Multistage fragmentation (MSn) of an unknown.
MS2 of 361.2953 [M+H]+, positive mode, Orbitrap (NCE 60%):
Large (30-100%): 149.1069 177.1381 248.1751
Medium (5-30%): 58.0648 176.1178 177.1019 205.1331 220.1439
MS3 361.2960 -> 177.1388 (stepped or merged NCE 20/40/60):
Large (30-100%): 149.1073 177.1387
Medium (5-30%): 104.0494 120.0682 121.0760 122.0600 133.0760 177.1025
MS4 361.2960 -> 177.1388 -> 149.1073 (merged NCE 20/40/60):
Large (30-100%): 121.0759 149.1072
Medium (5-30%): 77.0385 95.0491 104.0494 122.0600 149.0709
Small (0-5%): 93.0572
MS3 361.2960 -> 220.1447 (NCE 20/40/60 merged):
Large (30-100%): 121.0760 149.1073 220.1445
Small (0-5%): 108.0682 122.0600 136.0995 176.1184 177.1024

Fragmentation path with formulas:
C21H37N4O+ -(C10H20N2O)-> C11H17N2+ -(C2H4)-> C9H13N2+
C21H37N4O+ -(C9H19N)-> C12H18N3O+
Elemental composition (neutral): C21H36N4O
Which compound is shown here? N-{2-[cyclohexyl(methyl)amino]ethyl}-3-[2-(diethylamino)pyridin-4-yl]propanamide
What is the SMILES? CCN(CC)c1cc(CCC(=O)NCCN(C)C2CCCCC2)ccn1
